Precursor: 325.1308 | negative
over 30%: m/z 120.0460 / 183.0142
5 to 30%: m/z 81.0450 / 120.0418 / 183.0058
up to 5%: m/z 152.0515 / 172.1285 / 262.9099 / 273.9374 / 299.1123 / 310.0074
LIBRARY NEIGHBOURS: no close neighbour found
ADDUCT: [M-H]-
FORMULA: C17H18N4O3
FRAGMENTS: 120.0460 C7H6NO-
GROUPS: carboxylic acid, amide, benzene ring
SMILES: O=C(O)c1cccc(C(=O)NCc2nnc(C3CC3)n2C2CC2)c1
INSTRUMENT: Bruker timsTOF Pro 2
COLLISION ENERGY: 60 eV
CCS: 186.3
